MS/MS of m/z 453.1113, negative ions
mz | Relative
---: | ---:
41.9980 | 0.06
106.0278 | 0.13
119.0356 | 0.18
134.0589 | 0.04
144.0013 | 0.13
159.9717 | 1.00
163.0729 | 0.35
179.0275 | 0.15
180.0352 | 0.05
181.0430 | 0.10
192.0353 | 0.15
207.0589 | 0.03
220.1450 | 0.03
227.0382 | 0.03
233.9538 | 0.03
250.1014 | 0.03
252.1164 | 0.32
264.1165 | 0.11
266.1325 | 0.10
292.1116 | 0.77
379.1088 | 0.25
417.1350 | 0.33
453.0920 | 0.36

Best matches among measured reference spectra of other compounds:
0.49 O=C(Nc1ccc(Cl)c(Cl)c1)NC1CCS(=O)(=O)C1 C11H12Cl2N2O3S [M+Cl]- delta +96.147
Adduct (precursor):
[M+Cl]-
Identify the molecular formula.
C18H20ClFN8O
Formula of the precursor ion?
C18H20Cl2FN8O-
What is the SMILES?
CCn1nnc2c(N3CCN(CC(=O)Nc4ccc(F)c(Cl)c4)CC3)ncnc21
Instrument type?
Orbitrap ID-X
Energy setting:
NCE 20/30/60 merged
